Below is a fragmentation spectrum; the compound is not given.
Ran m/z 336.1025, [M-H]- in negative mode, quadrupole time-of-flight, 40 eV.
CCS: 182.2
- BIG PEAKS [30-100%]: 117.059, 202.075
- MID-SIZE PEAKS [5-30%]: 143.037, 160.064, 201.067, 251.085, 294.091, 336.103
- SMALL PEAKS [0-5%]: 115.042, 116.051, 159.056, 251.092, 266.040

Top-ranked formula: C15H19N3O4S
Give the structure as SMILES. c1cc(NS(=O)(=O)N2CCCC2)ccc1C1CC(=O)NC(=O)C1
Compound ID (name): N-[4-(2,6-dioxopiperidin-4-yl)phenyl]pyrrolidine-1-sulfonamide
